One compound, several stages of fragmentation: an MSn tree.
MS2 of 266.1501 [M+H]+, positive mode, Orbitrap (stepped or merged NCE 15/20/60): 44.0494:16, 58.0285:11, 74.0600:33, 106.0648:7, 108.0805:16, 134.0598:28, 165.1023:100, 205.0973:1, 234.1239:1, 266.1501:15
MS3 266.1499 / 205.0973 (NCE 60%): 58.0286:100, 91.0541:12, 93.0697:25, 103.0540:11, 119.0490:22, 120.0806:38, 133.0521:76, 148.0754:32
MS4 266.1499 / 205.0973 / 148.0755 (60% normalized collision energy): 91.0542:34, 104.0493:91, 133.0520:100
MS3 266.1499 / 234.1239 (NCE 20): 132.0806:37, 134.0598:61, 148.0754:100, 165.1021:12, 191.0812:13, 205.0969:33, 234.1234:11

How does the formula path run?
C13H20N3O3+, minus C2H7NO gives C11H13N2O2+, minus C2H3NO gives C9H10NO+
C13H20N3O3+, minus CH4O gives C12H16N3O2+
Empirical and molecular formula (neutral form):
C13H19N3O3
Assigned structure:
CNC(=O)c1ccc(NC(=O)C(N)COC)c(C)c1
